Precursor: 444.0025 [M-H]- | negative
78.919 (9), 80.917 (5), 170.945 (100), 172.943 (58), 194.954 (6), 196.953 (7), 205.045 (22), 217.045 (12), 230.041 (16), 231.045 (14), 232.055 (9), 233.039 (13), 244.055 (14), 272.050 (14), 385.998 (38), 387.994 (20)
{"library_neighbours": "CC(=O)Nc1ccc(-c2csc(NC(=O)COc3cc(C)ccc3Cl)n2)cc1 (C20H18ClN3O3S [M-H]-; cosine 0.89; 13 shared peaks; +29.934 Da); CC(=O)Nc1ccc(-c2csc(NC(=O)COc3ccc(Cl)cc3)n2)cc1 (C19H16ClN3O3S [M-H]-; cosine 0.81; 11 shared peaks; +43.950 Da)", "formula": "C19H16BrN3O3S", "fragments": "385.998 C17H13BrN3OS-, 272.050 C13H10N3O2S-, 230.041 C11H8N3OS-, 205.045 C10H9N2OS-, 170.945 C6H4BrO-", "smiles": "CC(=O)Nc1ccc(-c2csc(NC(=O)COc3ccc(Br)cc3)n2)cc1", "instrument": "Bruker timsTOF Pro 2", "collision_energy": "40 eV", "ccs": "208.8"}
